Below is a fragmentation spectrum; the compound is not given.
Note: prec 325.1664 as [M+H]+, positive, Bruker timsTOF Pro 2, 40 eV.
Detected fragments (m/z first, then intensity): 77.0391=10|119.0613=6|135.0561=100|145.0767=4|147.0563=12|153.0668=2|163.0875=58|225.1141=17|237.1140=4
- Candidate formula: C18H20N4O2
- Suggested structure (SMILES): C1(c2cc(C(=O)N3CCC(=O)Nc4ccccc43)n(CC)n2)CC1
